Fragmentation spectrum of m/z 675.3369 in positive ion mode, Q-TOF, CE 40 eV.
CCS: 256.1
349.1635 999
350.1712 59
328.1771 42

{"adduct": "[2M+Na]+", "neutral_mass": "326.1743", "formula": "C18H22N4O2"}
